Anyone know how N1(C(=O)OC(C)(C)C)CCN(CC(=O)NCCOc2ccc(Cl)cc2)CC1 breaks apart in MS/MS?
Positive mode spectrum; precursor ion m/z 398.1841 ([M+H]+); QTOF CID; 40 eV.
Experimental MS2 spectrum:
70.0651 (6) C4H8N+; 84.0681 (2) C4H8N2+; 99.0921 (100) C5H11N2+; 143.0821 (39) C6H11N2O2+; 298.1321 (7) C14H21ClN3O2+
Ion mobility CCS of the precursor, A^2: 201.8
